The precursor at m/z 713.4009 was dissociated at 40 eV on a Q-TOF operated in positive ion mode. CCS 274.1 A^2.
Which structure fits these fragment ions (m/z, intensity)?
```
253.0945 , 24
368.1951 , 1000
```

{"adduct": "[2M+Na]+", "formula": "C19H27N3O3", "precursor_ion": "C38H54N6NaO6+", "groups": "lactam, urea, benzene ring, morpholine", "smiles": "CC1CN(C(=O)NCc2ccccc2CN2CCCC2=O)CC(C)O1"}
